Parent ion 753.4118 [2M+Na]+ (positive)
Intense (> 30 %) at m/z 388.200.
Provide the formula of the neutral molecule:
C22H27N3O2
Main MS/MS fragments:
388.200 C22H27N3NaO2+
Which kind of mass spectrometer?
Bruker timsTOF Pro 2
Which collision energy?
40 eV
CCS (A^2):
272.5
